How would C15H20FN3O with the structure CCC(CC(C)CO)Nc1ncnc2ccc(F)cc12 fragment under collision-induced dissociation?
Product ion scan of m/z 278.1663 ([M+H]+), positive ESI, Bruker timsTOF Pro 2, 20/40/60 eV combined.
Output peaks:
100.019 | 0.03
120.025 | 0.09
137.052 | 0.02
147.036 | 0.35 [C8H4FN2+]
164.063 | 1.00 [C8H7FN3+]
278.167 | 0.57 [C15H21FN3O+]
CCS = 164.1
